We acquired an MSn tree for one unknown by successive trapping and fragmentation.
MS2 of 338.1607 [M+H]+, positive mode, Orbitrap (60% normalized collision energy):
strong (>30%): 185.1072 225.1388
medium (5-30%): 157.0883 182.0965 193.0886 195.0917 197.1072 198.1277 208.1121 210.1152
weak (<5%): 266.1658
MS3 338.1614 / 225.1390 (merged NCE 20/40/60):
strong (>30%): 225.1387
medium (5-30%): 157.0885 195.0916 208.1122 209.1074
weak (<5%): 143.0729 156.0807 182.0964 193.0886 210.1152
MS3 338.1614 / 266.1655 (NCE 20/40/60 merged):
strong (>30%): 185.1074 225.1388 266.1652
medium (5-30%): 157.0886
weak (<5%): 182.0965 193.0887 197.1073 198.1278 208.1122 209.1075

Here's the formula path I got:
C18H20N5O2+, minus C3H3N3O2 gives C15H17N2+
{"formula": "C18H19N5O2", "smiles": "C1CC(n2cc(C(=O)O)nn2)CN1c1cc(CC)nc2ccccc12"}
